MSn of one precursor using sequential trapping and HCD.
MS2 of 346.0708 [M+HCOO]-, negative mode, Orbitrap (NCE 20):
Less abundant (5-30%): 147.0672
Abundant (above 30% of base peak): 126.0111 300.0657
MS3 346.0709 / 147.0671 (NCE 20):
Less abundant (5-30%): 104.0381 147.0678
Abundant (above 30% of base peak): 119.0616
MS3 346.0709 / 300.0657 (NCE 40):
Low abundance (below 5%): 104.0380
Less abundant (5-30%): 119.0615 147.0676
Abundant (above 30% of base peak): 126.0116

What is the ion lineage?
C15H13ClN5O3-, minus C8H6ClNO3 gives C7H7N4-
C15H13ClN5O3-, minus CH2O2 gives C14H11ClN5O-
1. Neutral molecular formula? C14H12ClN5O
2. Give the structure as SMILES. Cn1nnc2cc(NC(=O)Nc3ccc(Cl)cc3)ccc21
